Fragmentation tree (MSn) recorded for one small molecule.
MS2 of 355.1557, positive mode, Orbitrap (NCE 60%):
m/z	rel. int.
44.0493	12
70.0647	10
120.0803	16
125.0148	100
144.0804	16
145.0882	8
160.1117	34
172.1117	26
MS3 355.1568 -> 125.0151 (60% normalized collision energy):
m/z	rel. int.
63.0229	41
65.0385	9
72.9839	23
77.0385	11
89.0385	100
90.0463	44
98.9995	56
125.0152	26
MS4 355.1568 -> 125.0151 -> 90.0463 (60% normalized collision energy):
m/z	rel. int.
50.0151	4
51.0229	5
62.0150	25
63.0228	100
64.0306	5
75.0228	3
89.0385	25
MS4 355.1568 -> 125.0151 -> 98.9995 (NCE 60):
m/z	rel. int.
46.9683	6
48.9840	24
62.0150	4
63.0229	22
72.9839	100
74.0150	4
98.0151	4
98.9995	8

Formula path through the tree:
C21H24ClN2O+ -(C14H18N2O)-> C7H6Cl+ -(Cl)-> C7H6+
C21H24ClN2O+ -(C14H18N2O)-> C7H6Cl+ -(C2H2)-> C5H4Cl+
- Which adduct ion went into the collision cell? [M+H]+
- Which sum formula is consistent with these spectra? C21H23ClN2O
- Molecular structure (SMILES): Cc1ccc2c(c1)C1CN(C)CCC1N2C(=O)Cc1ccc(Cl)cc1
- Title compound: 5-[(4-chlorophenyl)acetyl]-2,8-dimethyl-2,3,4,4a,5,9b-hexahydro-1H-pyrido[4,3-b]indole
